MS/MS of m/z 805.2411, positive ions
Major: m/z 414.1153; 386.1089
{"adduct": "[2M+Na]+", "formula": "C18H16F3N5O2", "precursor_ion": "C36H32F6N10NaO4+", "instrument": "Bruker timsTOF Pro 2", "collision_energy": "stepped 20/40/60 eV", "ccs": "262.1"}
